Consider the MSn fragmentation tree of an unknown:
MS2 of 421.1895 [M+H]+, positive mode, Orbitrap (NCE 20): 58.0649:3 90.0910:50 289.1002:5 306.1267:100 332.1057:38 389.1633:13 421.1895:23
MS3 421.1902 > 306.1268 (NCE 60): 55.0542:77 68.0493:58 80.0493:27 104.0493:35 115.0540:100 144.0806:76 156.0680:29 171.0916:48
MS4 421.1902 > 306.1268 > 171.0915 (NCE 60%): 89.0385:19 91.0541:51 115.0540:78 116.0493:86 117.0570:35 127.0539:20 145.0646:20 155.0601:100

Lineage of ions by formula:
C20H29N4O4S+ -(C5H9NO2)-> C15H20N3O2S+ -(C4H9NO2S)-> C11H11N2+
Question: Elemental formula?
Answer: C20H28N4O4S
Question: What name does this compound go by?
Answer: 1-(3-METHOXYPROPYL)-3-[1-(4-METHYL-1,1-DIOXIDO-5-PHENYL-3-ISOTHIAZOLYL)-4-PIPERIDINYL]UREA
Question: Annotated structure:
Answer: COCCCNC(=O)NC1CCN(C2=NS(=O)(=O)C(c3ccccc3)=C2C)CC1
